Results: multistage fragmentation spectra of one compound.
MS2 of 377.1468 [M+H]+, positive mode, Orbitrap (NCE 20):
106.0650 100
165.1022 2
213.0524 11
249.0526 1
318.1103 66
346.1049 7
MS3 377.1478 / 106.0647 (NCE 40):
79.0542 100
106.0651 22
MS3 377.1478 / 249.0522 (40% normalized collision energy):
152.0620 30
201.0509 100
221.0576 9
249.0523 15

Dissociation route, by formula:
C20H20F3N2O2+, minus C13H12F3NO2 gives C7H8N+
FORMULA: C20H19F3N2O2
SMILES: CNC(=O)C(NC(=O)C1CC1c1ccc(C(F)(F)F)cc1)c1ccccc1
